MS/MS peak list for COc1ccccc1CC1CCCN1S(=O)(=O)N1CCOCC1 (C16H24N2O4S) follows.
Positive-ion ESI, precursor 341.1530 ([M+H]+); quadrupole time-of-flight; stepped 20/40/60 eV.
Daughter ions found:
84.0446,16 [C4H6NO+]
86.0603,7 [C4H8NO+]
91.0544,63 [C7H7+]
93.0703,7 [C7H9+]
121.0653,100 [C8H9O+]
128.0625,5 [C10H8+]
142.0781,2 [C11H10+]
143.0855,3 [C11H11+]
147.0795,3 [C10H11O+]
160.0854,2
160.1125,5 [C11H14N+]
174.0995,2
175.1110,9 [C12H15O+]
179.0491,7
190.1234,21 [C12H16NO+]
206.1547,3
233.0953,7 [C9H17N2O3S+]
254.0851,14 [C12H16NO3S+]
277.1913,4
341.1527,31 [C16H25N2O4S+]
CCS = 168.7
